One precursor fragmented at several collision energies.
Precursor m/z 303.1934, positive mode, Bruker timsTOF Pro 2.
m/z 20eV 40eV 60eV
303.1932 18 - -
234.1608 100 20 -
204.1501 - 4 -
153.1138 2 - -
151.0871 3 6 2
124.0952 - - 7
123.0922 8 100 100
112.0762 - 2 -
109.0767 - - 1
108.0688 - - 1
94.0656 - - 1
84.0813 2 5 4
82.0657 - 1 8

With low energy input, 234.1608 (C13H20N3O+) is the prominent product ion; with high energy input, 123.0922 (C7H11N2+) is.
Q: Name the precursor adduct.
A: [M+H]+
Q: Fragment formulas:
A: 234.1608 C13H20N3O+, 123.0922 C7H11N2+
Q: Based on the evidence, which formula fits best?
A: C15H22N6O
Q: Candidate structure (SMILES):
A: Cc1nn(C)c(C)c1CC(=O)N1CCCC1Cn1ccnn1
